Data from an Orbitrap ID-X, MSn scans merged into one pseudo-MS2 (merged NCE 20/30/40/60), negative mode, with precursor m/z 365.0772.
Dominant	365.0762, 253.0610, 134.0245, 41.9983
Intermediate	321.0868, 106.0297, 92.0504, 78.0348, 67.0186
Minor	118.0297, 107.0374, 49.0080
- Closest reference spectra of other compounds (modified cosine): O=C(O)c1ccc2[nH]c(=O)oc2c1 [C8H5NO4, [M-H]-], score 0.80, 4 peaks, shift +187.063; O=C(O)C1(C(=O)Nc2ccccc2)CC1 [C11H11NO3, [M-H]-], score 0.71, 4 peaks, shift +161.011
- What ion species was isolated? [M-H]-
- Formulas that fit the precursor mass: C10H20ClFN2O9 (+0.9 ppm), C12H24Cl2O8 (-0.9 ppm), C14H23ClN2O3S2 (+1.7 ppm), C19H14N2O6 (-1.9 ppm), C13H25Cl2FO4S (+2.8 ppm); 75 CHNOPSFCl formulas within 5 ppm
- Give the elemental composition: C19H14N2O6
- Main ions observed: 253.0610 C14H9N2O3-, 134.0245 C7H4NO2-, 41.9983 CNO-
- RDBE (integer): 14
- Chemotaxonomic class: Anilides
- Write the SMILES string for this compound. O=C(Nc1ccc(O)c(C(=O)O)c1)c1cccc(NC(=O)c2ccco2)c1
